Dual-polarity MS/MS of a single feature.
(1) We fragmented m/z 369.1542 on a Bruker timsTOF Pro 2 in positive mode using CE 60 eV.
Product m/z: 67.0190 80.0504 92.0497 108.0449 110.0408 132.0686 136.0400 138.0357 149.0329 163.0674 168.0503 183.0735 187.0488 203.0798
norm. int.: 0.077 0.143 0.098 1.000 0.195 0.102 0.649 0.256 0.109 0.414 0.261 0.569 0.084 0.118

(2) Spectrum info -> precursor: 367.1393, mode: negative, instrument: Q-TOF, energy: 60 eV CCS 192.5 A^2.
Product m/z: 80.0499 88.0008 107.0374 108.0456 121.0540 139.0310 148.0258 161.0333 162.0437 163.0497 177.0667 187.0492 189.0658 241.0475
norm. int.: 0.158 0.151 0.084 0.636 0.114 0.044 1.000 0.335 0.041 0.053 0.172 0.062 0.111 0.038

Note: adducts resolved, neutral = 368.1469 from 369.1542 as [M+H]+; 368.1466 from 367.1393 as [M-H]-.
- Which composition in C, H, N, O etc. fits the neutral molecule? C17H19F3N4O2
- Interpreted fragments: from the [M-H]- precursor, 177.0667 C9H9N2O2-; 161.0333 C6H4F3N2-; 148.0258 C5H3F3N2-; 108.0456 C6H6NO-; 80.0499 C5H6N-
- Which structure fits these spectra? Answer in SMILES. Cc1cc(C(=O)N(C)CC2CCc3nc(C(F)(F)F)cn3C2)cc(O)n1
